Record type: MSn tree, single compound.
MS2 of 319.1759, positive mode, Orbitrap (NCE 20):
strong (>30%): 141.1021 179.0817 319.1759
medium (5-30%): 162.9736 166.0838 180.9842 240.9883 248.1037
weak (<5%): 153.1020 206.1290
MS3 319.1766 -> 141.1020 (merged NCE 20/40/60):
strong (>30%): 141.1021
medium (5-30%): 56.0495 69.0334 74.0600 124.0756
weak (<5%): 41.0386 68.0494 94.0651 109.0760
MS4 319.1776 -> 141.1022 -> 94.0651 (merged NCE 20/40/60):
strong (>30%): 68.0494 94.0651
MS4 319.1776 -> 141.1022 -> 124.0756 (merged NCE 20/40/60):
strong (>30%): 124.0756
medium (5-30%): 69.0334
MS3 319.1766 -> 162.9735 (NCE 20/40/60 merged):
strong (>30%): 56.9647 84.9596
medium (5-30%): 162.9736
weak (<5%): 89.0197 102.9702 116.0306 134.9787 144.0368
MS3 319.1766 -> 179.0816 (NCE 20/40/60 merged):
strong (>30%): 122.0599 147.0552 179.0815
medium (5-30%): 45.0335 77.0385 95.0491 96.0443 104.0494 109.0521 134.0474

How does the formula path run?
C16H23N4O3+ -(C9H10N2O2)-> C7H13N2O+ -(CH5NO)-> C6H8N+
C16H23N4O3+ -(C9H10N2O2)-> C7H13N2O+ -(H3N)-> C7H10NO+
C16H23N4O3+ -(C7H12N2O)-> C9H11N2O2+
1. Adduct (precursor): [M+H]+
2. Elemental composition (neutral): C16H22N4O3
3. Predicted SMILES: COCCc1ccnc(NC(=O)N2CC(NC(=O)C3CC3)C2)c1
